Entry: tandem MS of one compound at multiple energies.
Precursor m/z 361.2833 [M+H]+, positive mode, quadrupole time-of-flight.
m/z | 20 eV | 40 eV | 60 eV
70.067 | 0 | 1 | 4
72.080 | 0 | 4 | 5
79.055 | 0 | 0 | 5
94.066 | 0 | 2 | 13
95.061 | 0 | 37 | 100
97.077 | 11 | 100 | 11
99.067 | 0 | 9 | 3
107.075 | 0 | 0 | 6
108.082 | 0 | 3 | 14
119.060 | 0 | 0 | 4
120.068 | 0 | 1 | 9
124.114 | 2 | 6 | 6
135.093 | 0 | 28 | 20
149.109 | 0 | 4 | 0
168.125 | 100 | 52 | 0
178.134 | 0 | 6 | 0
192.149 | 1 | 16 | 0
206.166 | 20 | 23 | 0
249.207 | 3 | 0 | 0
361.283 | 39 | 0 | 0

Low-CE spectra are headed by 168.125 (C7H14N5+); high-CE spectra are headed by 95.061 (C5H7N2+).
What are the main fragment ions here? 206.166 C12H20N3+; 192.149 C11H18N3+; 168.125 C7H14N5+; 135.093 C8H11N2+; 108.082 C7H10N+; 97.077 C5H9N2+; 95.061 C5H7N2+. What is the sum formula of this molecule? C18H32N8. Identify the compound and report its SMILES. CCN1CCCC(CN(C)Cc2nnnn2C(C)C)C1c1cnn(C)c1.
